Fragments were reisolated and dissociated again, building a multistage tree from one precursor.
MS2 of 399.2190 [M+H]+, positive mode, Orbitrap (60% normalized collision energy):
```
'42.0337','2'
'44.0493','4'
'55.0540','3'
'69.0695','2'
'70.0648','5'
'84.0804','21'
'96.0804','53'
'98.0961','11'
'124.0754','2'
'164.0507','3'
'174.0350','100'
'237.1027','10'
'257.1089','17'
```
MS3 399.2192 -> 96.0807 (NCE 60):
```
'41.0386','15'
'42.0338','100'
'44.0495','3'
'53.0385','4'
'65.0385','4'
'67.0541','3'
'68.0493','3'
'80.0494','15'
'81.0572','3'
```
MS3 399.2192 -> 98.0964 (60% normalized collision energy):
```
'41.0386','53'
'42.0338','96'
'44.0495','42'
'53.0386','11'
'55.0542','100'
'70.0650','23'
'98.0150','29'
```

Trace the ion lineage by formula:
C22H28FN4O2+ -(C16H18FN3O2)-> C6H10N+
C22H28FN4O2+ -(C16H16FN3O2)-> C6H12N+
{"formula": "C22H27FN4O2", "smiles": "CN(C(=O)c1cc2cccnc2cc1F)C1CCN(CC(=O)N2CCCC2)CC1"}
